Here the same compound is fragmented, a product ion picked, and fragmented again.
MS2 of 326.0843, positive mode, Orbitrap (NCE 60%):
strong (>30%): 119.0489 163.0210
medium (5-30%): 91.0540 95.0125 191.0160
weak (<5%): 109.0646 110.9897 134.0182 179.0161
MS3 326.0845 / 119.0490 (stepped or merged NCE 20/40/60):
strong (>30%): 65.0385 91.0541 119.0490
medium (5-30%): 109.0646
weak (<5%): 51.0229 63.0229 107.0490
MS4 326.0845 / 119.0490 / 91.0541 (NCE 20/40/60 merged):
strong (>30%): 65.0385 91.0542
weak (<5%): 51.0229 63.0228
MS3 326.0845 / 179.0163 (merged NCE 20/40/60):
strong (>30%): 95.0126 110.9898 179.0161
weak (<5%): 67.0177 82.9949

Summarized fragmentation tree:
C18H16NO3S+, minus C10H9NO2S gives C8H7O+, minus CO gives C7H7+
C18H16NO3S+, minus C9H9NO gives C9H7O2S+
Q: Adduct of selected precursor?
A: [M+H]+
Q: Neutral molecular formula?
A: C18H15NO3S
Q: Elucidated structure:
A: Cc1ccccc1C(=O)NCc1ccc(C(=O)c2ccco2)s1
